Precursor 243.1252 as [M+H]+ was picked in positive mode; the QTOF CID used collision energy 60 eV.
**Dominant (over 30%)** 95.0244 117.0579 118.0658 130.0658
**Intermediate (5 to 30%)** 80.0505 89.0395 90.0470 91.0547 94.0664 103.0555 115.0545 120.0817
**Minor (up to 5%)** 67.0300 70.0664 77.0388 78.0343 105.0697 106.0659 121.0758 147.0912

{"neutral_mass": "242.1168", "formula": "C13H14N4O", "smiles": "O=C(c1cnc[nH]1)N1CCCC1c1cccnc1"}
